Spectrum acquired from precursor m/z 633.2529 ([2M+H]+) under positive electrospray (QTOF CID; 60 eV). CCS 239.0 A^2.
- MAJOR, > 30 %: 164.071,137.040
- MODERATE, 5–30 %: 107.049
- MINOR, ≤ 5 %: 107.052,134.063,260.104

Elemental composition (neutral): C17H17FN2O3. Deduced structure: Cc1cc(C(=O)NCc2cccc(OCC(N)=O)c2)ccc1F.
